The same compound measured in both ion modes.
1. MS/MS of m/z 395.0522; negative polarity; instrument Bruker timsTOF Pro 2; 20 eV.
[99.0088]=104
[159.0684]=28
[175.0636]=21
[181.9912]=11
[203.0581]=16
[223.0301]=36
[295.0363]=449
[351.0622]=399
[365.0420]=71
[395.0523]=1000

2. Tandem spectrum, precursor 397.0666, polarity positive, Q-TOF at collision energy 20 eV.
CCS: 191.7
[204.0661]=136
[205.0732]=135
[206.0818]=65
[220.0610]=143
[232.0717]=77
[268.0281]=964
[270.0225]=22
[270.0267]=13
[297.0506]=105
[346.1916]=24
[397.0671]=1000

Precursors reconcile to 396.0595 from 395.0522 as [M-H]-, 396.0593 from 397.0666 as [M+H]+.
1. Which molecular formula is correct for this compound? C17H14F2N2O5S
2. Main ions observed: from the [M-H]- precursor, 365.0420 C16H11F2N2O4S-; 351.0622 C16H13F2N2O3S-; 99.0088 C4H3O3-
3. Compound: 1-{4-[(2,6-difluorophenyl)sulfamoyl]phenyl}-5-oxopyrrolidine-3-carboxylic acid
4. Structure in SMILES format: O=C(O)C1CC(=O)N(c2ccc(S(=O)(=O)Nc3c(F)cccc3F)cc2)C1
